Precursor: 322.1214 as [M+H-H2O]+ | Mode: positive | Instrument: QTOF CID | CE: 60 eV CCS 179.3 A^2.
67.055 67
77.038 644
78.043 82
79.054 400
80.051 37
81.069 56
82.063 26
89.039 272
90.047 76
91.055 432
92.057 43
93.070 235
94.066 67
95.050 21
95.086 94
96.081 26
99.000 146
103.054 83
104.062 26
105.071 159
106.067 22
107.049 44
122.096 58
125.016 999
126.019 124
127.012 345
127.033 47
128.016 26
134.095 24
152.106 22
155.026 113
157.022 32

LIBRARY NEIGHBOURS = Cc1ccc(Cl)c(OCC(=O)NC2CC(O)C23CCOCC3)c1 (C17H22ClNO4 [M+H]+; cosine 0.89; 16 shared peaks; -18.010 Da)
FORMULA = C17H22ClNO4
GROUPS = amide; alcohol; benzene ring; aryl chloride
SMILES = Cc1cc(Cl)ccc1OCC(=O)NCC1CC2CC1C(O)C2O
